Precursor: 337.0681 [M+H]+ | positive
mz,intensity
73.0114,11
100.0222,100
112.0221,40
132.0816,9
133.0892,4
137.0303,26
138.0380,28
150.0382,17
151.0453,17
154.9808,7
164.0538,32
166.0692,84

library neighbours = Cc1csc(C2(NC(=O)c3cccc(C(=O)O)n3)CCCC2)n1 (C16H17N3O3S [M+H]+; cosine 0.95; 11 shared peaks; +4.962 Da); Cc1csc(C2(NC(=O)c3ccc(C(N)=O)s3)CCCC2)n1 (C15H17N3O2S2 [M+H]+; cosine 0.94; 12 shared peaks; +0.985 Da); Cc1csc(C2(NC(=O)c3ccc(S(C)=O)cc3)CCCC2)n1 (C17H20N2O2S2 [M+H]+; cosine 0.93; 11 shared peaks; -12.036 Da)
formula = C15H16N2O3S2
fragments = 166.0692 C9H12NS+, 112.0221 C5H6NS+, 100.0222 C4H6NS+
smiles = c1(C2(NC(=O)c3ccc(C(=O)O)s3)CCCC2)nc(C)cs1
name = 5-{[1-(4-methyl-1,3-thiazol-2-yl)cyclopentyl]carbamoyl}thiophene-2-carboxylic acid
instrument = Bruker timsTOF Pro 2
collision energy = 60 eV
ccs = 176.8
